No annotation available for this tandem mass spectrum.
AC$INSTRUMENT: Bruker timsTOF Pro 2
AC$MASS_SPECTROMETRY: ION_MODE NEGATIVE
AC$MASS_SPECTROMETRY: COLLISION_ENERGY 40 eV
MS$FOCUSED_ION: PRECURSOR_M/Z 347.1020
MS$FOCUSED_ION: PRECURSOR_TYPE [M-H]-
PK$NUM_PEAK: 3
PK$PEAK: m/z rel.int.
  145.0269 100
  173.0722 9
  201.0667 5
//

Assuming [M-H]-, subtracting the adduct gives 347.1020 + 1.0073 = 348.1093 Da for the neutral.
formula_candidates=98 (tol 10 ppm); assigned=C18H15F3N2O2; error=+2.1 ppm; rdbe=11
Main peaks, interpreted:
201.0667 C11H9N2O2-, loss of C7H5F3
173.0722 C10H9N2O-, loss of C8H5F3O
145.0269 C7H4F3-, loss of C11H10N2O2
Fragment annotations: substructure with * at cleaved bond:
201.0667 *C(=O)Nc1cccc(N2CCCC2=O)c1
173.0722 *Nc1cccc(N2CCCC2=O)c1
145.0269 *c1ccccc1C(F)(F)F
Correct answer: O=C(Nc1cccc(N2CCCC2=O)c1)c1ccccc1C(F)(F)F with formula C18H15F3N2O2
